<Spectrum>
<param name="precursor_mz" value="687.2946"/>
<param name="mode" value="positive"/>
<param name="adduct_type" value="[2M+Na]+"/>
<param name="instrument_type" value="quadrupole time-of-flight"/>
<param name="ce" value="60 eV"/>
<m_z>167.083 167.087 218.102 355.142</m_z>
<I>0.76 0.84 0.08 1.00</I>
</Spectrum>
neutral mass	332.1525
formula	C21H20N2O2
fragments	355.142 C21H20N2NaO2+, 167.087 C13H11+
groups	amide; benzene ring; pyridine
smiles	Cc1ccc(NC(=O)COC(c2ccccc2)c2ccccc2)nc1
